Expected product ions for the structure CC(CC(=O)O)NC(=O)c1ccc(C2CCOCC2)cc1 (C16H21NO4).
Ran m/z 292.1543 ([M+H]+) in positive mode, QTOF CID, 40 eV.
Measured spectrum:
dominant (> 30 %):
189.092
intermediate (5–30 %):
105.071 91.055
minor (≤ 5 %):
128.063 117.071 133.066 105.034 145.066
Ion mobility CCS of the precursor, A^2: 175.5
